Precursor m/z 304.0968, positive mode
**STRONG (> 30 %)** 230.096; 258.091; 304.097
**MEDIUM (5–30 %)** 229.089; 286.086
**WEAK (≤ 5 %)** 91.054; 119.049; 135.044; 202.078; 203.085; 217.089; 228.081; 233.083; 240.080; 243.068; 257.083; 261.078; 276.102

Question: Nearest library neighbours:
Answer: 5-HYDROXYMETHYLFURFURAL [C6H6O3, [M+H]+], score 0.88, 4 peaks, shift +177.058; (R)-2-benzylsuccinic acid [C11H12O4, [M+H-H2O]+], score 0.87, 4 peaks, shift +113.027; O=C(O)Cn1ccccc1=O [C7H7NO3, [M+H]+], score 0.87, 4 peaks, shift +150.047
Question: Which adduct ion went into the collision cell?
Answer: [M+H]+
Question: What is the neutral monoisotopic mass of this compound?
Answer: 303.0895
Question: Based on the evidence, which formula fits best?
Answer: C19H13NO3
Question: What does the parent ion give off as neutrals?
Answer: H2O (water) to 286.086, CH2O2 (formic acid (or H2O + CO)) to 258.091
Question: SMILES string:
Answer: c1cc(C)cc2oc(-c3nc4ccccc4cc3C(=O)O)cc12
Question: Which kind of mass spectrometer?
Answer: Orbitrap ID-X
Question: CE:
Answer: merged NCE 20/45/60
